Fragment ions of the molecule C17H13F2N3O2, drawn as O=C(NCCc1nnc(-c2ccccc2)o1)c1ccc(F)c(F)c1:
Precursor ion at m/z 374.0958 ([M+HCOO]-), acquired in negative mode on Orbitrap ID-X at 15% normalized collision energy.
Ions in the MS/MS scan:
large [above 30% of base peak]: m/z 156.0260 328.0895
medium [5-30%]: m/z 44.9977
